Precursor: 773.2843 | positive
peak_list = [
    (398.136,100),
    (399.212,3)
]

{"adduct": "[2M+Na]+", "formula": "C18H22ClN5O2", "instrument": "Bruker timsTOF Pro 2", "collision_energy": "20 eV", "ccs": "271.2"}
